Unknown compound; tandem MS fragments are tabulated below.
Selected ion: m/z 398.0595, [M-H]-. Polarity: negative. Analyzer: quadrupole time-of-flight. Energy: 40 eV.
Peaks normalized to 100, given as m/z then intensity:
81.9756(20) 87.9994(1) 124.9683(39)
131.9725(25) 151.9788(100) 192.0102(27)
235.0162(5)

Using [M-H]-, the arithmetic 398.0595 + 1.0073 gives 399.0668 Da for M.
With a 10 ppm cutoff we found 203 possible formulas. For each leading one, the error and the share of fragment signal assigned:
C11H13ClF3N7O4 -0.5 ppm, 100%
C17H13F4N3O2S +0.8 ppm, 100%
C10H13F4N9S2 -0.9 ppm, 100%
Fragment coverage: C17H13F4N3O2S equals C10H13F4N9S2. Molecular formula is C17H13F4N3O2S (+0.8 ppm, RDBE 11).
Subformula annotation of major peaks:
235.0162 C8H6F3N2OS-, loss of C9H6FNO
192.0102 C7H5F3NS-, loss of C10H7FN2O2
151.9788 C4HF3NS-, loss of C13H11FN2O2
131.9725 C4F2NS-, loss of C13H12F2N2O2
81.9756 C3NS-, loss of C14H12F4N2O2
Pieces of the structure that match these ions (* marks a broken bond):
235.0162 *C(=O)NC(CC)c1nc(C(F)(F)F)cs1
192.0102 *C(CC)c1nc(C(F)(F)F)cs1
151.9788 *c1nc(C(F)(F)F)cs1
81.9756 *c1csc(*)n1
Name: 3-(3-fluorophenyl)-N-{1-[4-(trifluoromethyl)-1,3-thiazol-2-yl]propyl}-1,2-oxazole-5-carboxamide; Formula: C17H13F4N3O2S; SMILES: CCC(NC(=O)c1cc(-c2cccc(F)c2)no1)c1nc(C(F)(F)F)cs1
